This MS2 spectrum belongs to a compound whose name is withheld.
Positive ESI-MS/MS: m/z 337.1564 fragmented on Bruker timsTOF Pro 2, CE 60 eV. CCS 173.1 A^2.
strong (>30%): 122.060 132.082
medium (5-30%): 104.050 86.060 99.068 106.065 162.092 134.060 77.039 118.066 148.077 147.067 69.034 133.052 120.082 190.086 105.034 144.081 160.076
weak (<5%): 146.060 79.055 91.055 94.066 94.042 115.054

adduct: [M+H]+
formula: C17H21FN2O4
smiles: O=C(COc1cccc(N2CCCC2=O)c1)N1CCOC(CF)C1
